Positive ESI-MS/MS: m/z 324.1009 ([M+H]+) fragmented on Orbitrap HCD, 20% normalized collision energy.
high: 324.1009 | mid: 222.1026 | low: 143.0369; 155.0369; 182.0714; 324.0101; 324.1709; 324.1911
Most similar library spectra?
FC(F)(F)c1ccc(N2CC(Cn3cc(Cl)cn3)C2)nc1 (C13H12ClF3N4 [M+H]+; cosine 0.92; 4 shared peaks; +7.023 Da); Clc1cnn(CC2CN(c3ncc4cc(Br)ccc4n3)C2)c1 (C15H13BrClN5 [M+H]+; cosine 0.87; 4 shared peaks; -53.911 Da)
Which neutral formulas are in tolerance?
C17H14ClN5 (-0.5 ppm), C14H17N3O4S (-1.1 ppm), C11H18FN3O5S (-4.6 ppm), C13H20F2NO2PS (+4.9 ppm); 34 CHNOPSFCl formulas within 5 ppm
Anyone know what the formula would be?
C17H14ClN5
Assigned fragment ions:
222.1026 C14H12N3+, 182.0714 C11H8N3+, 155.0369 C7H8ClN2+
Structural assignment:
N#Cc1cc(N2CC(Cn3cc(Cl)cn3)C2)nc2ccccc12
